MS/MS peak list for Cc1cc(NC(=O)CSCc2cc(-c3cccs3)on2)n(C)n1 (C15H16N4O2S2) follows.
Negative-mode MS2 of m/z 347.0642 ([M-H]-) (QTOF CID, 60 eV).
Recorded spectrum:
Big peaks	95.048	110.072
Mid-size peaks	82.995	108.056
Small peaks	65.998	150.002
Collision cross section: 176.4
